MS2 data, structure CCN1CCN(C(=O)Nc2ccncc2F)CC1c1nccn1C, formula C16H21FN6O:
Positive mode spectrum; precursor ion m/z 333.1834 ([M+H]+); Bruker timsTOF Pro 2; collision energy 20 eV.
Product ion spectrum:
intense [over 30%]: 195.161 251.131
moderate [5 to 30%]: 83.061 111.092 113.108 139.031 333.184
faint [up to 5%]: 221.141 231.125
CCS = 176.3
